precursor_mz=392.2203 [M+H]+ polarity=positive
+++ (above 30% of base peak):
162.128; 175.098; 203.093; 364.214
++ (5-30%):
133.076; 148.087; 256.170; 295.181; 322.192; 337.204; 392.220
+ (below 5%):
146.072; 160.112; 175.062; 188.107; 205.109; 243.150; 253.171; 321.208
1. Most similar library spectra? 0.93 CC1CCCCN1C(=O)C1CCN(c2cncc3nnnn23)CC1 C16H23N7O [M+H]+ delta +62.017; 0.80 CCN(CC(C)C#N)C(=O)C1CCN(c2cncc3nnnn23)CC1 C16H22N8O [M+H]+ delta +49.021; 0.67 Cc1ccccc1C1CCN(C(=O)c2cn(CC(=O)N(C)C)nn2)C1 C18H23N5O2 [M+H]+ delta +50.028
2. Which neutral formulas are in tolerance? C14H31F2N3O7 (0.0 ppm), C21H25N7O (+2.5 ppm), C20H29N3O5 (+5.9 ppm); 56 CHNOPSFCl formulas within 10 ppm
3. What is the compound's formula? C21H25N7O
4. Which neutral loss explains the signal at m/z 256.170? C4H4N6
5. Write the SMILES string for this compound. O=C(C1CCN(c2cncc3nnnn23)CC1)N1CCC(c2ccccc2)CC1
6. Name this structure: 4-(4-phenylpiperidine-1-carbonyl)-1-{[1,2,3,4]tetrazolo[1,5-a]pyrazin-5-yl}piperidine
7. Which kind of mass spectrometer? Bruker timsTOF Pro 2
8. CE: 20 eV
9. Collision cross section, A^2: 203.6
